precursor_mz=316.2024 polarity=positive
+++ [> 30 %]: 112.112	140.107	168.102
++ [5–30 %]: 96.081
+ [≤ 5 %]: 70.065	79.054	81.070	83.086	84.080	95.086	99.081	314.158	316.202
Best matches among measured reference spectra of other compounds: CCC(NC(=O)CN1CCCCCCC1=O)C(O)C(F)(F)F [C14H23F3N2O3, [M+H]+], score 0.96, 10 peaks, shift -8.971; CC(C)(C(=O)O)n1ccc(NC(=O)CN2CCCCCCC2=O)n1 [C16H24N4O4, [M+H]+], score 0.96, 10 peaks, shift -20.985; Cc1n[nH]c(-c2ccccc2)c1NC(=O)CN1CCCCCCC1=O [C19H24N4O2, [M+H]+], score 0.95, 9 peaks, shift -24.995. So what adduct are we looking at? [M+H]+. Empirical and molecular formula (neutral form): C18H25N3O2. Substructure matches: amide, lactam, pyridine. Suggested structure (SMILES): O=C1CCCCCCN1CC(=O)N(Cc1cccnc1)C1CC1. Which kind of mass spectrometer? Bruker timsTOF Pro 2. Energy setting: 20/40/60 eV combined. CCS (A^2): 176.6.
